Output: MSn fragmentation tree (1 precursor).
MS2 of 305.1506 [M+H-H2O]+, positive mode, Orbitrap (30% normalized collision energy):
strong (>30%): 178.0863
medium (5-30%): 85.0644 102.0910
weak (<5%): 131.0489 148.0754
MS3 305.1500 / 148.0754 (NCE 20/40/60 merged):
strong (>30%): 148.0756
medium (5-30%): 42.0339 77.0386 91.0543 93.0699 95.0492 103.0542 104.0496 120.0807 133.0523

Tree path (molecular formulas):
C16H21N2O4+, minus C7H11NO3 gives C9H10NO+
{"formula": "C16H22N2O5", "smiles": "c1cc(C(C)(O)CNC(=O)NC2CCOCC2)cc2c1OCO2"}
